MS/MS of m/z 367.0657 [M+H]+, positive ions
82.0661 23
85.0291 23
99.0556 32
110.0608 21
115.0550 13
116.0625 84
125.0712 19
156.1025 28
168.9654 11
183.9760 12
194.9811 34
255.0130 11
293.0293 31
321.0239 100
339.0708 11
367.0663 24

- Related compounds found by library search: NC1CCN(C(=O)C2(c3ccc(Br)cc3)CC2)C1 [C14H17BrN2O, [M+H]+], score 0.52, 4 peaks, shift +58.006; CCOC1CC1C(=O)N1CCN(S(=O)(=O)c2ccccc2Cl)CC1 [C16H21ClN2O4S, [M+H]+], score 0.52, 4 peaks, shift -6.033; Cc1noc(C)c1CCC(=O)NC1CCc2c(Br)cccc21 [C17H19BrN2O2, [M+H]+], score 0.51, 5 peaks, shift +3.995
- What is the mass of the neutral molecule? 366.0579
- Elemental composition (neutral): C16H19BrN2O3
- Determine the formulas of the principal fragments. 321.0239 C14H14BrN2O2+, 194.9811 C9H8Br+, 99.0556 C4H7N2O+
- Compound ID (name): 3-(4-bromophenyl)-4-(2-ethoxycyclopropanecarbonyl)piperazin-2-one
- Annotation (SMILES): CCOC1CC1C(=O)N1CCNC(=O)C1c1ccc(Br)cc1
- Instrument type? Bruker timsTOF Pro 2
- CE: 20/40/60 eV combined
- Collision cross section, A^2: 180.2
